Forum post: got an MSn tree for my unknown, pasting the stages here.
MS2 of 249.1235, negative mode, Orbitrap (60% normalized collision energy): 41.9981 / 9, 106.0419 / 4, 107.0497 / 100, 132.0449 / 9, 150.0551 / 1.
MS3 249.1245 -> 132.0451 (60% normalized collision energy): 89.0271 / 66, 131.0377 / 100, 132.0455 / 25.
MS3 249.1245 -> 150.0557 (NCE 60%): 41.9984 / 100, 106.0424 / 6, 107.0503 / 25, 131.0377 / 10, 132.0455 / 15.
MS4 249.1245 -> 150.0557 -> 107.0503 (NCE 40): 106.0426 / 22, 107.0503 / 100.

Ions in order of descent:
C13H17N2O3- -(C5H11NO2)-> C8H6NO-
C13H17N2O3- -(C5H9NO)-> C8H8NO2- -(CHNO)-> C7H7O-
Question: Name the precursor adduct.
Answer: [M-H]-
Question: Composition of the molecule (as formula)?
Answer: C13H18N2O3
Question: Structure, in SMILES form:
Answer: Cc1cc(C(=O)NCCCCC(N)=O)ccc1O
